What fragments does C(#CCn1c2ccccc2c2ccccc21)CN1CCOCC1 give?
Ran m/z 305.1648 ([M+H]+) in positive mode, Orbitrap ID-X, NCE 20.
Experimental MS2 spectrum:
strong (>30%): 218.0964 [C16H12N+] 305.1646 [C20H21N2O+]
medium (5-30%): 100.0756 [C5H10NO+] 108.0806 [C7H10N+] 138.0912 [C8H12NO+] 220.1121 [C16H14N+]
weak (<5%): 86.0599 [C4H8NO+] 110.0962 [C7H12N+]
